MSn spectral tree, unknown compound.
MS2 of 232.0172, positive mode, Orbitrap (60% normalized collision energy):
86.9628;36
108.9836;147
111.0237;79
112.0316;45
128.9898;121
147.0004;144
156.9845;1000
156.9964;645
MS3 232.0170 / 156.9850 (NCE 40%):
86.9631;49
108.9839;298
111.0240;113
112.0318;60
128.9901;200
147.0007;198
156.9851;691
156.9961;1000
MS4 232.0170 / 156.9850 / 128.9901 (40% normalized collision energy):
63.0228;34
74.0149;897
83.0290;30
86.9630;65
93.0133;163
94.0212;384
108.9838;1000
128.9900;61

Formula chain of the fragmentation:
C9H8ClFNO3+, minus C2H5NO2 gives C7H3ClFO+, minus CO gives C6H3ClF+
1. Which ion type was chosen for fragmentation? [M+H]+
2. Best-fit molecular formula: C9H7ClFNO3
3. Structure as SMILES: O=C(O)CNC(=O)c1c(F)cccc1Cl
